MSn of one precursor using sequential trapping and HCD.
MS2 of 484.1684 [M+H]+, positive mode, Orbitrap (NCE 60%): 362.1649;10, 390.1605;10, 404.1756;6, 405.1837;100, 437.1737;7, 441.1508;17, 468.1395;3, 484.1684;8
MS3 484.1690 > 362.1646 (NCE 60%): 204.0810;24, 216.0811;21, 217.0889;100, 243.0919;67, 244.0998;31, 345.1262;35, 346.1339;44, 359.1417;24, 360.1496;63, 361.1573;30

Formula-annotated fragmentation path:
C28H26N3O3S+ -(C3H6O3S)-> C25H20N3+
{"formula": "C28H25N3O3S", "class": "Azoles / Imidazoles", "smiles": "COc1ccc2cc(-c3c(-c4ccncc4)nc(-c4ccc(S(C)(=O)=O)cc4C)n3C)ccc2c1"}
